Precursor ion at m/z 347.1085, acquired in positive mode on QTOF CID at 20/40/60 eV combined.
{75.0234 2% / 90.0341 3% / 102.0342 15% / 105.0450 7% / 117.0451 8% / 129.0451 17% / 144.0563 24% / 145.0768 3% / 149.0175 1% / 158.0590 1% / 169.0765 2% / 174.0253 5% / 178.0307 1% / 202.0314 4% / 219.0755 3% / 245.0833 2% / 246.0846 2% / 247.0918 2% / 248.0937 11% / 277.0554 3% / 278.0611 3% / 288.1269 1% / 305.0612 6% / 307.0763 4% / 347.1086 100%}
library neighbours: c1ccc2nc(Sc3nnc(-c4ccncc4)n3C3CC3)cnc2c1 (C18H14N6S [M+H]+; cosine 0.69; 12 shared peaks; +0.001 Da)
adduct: [M+H]+
neutral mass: 346.1001
formula: C18H14N6S
name: 2-{[4-cyclopropyl-5-(pyridin-3-yl)-4H-1,2,4-triazol-3-yl]sulfanyl}quinoxaline
smiles: c1cncc(-c2nnc(Sc3cnc4ccccc4n3)n2C2CC2)c1
